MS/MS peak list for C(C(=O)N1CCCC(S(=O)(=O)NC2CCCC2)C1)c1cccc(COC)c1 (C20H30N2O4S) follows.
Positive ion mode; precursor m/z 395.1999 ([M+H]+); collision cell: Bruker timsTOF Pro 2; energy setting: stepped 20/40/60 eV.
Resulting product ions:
strong (>30%): 84.0815 [C5H10N+] 216.1393 [C14H18NO+] 299.2119
medium (5-30%): 105.0710 [C8H9+] 131.0503 [C9H7O+] 214.1238 [C14H16NO+] 231.1171 363.1739 [C19H27N2O3S+]
CCS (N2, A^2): 196.4
